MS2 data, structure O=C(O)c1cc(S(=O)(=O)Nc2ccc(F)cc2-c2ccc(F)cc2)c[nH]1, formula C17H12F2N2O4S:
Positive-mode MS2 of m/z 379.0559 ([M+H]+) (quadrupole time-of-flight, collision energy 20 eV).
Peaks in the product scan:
Peak m/z: 69.072 94.029 109.067 145.097 204.063 219.027 220.057 221.023 221.035 222.026 222.066
Relative intensity: 8 100 5 4 77 4 25 6 6 19 3
label: - [C5H4NO+] - - [C12H8F2N+] - - - - [C10H7FN2OS+] -
